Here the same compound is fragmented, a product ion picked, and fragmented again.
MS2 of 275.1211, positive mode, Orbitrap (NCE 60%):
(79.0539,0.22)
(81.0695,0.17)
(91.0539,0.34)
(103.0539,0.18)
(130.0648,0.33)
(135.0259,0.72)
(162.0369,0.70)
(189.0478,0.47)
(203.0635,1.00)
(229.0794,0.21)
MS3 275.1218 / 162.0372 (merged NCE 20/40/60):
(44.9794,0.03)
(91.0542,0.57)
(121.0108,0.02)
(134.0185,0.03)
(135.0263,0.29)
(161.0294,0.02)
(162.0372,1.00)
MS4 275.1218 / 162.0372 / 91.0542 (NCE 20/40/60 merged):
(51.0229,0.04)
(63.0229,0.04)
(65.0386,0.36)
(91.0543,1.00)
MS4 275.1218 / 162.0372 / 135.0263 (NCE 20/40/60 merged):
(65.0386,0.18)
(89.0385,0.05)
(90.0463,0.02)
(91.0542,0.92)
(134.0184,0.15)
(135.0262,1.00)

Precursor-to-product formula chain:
C15H19N2OS+, minus C6H11NO gives C9H8NS+, minus CHN gives C8H7S+
1. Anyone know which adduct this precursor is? [M+H]+
2. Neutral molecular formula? C15H18N2OS
3. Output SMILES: OC1CCCN(c2ncc(-c3ccccc3)s2)CC1
